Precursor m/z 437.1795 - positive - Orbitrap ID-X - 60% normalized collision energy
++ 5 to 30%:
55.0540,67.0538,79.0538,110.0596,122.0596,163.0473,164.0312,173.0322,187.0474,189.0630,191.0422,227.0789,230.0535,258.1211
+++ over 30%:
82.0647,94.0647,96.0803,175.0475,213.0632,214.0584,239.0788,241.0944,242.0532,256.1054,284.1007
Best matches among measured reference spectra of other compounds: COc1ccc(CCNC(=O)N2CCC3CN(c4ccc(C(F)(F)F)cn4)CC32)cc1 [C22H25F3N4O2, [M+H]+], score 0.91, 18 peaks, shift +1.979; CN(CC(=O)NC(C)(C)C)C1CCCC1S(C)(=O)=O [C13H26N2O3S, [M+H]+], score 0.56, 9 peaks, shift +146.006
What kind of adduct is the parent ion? [M+H]+
Possible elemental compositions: C21H23F3N4O3 (0.0 ppm), C13H25ClF4N8O2 (-0.7 ppm), C26H26ClFN2O (+1.0 ppm), C20H27F3O7 (+3.1 ppm); 99 CHNOPSFCl formulas within 5 ppm
Deduce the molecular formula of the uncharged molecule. C21H23F3N4O3
Give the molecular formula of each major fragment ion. 256.1054 C12H13F3N3+; 213.0632 C10H8F3N2+; 94.0647 C6H8N+
Enter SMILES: C(F)(F)(F)c1ccc(N2CC3CCN(C(=O)Nc4cccc(OC)c4OC)C3C2)nc1
